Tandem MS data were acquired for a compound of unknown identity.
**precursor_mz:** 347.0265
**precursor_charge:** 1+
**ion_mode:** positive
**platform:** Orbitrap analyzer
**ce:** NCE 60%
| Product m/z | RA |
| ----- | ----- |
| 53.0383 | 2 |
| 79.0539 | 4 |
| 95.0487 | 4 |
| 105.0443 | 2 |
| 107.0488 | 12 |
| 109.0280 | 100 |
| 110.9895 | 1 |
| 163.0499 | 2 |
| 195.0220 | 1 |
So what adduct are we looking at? [M+H]+
Monoisotopic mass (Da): 346.0194
Write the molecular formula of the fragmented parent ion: C14H11N4O3S2+
Suggest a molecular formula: C14H10N4O3S2
Substructure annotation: thioether; furan; thiophene
Canonical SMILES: Cc1ccc(-c2nnc(CSc3nnc(-c4cccs4)o3)o2)o1
